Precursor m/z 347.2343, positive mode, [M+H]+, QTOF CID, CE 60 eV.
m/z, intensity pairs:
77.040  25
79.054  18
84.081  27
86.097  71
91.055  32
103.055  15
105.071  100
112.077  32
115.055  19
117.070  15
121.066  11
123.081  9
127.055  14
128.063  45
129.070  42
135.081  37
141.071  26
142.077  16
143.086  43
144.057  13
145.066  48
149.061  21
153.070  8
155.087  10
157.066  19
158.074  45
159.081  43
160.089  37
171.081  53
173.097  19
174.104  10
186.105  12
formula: C20H30N2O3
smiles: C=C(C)CN(C)C(=O)NCC1(c2cc(C)ccc2OC)CCOCC1
